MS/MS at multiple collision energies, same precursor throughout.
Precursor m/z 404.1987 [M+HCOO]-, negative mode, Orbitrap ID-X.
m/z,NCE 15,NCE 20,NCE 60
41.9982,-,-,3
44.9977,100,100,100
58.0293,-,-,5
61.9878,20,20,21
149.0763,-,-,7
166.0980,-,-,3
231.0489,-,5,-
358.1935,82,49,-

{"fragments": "358.1935 C20H25FN3O2-", "formula": "C20H26FN3O2", "smiles": "Cc1n[nH]c(C)c1CCC(=O)N1CCC(CO)(Cc2ccc(F)cc2)C1"}
